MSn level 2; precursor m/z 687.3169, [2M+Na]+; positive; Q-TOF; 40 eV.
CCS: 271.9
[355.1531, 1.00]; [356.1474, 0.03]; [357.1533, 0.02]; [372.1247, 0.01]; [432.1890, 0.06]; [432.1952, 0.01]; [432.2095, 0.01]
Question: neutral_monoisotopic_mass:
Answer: 332.1637
Question: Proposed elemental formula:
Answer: C20H20N4O
Question: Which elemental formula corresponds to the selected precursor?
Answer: C40H40N8NaO2+
Question: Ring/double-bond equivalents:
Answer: 13
